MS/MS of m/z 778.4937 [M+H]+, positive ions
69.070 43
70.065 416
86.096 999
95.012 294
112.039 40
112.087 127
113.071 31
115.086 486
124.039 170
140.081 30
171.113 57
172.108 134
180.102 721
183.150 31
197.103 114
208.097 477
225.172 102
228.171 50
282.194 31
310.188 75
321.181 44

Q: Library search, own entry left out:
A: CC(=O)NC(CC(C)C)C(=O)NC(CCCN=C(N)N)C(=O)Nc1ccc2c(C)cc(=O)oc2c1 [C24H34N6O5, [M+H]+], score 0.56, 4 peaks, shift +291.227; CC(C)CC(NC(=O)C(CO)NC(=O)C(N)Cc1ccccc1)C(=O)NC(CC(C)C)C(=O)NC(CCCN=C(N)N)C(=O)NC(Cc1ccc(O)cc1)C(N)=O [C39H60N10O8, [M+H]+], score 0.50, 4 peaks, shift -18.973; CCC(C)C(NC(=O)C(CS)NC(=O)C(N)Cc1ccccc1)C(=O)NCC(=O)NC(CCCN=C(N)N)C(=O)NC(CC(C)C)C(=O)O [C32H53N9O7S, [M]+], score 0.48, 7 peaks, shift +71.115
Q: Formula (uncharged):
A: C36H63N11O8
Q: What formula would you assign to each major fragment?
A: 180.102 C10H14NO2+, 115.086 C5H11N2O+, 86.096 C5H12N+
Q: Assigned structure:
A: CCC(C)C(NC(=O)C(CC(C)C)NC(=O)c1ccco1)C(=O)NCC(=O)NC(CCCN=C(N)N)C(=O)NC(CC(C)C)C(=O)NC(CCCN)C(N)=O
Q: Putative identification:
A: 2-furoyl-LIGRLO-amide
Q: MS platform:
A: Orbitrap ID-X
Q: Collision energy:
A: merged NCE 20/45/60
